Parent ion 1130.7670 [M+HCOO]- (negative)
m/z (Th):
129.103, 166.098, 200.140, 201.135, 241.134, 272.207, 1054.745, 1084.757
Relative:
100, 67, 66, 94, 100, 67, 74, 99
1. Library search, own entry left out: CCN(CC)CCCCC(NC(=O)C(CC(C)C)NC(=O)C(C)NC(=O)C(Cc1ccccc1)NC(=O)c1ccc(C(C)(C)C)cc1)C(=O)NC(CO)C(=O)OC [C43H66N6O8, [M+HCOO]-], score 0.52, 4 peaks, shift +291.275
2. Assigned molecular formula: C55H99N13O9
3. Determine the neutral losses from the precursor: CH2O2 (formic acid from the adduct) to 1084.757
4. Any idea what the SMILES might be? CCCCCCCCCCCCCCCC(=O)NC(CCCCN)C(=O)NC(CCCCN)C(=O)NC(CO)C(=O)NC(CCCN=C(N)N)C(=O)NC(C)C(=O)NC(CC(C)C)C(=O)NC(Cc1ccccc1)C(N)=O
5. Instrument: Orbitrap ID-X
6. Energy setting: NCE 15/20/60 merged
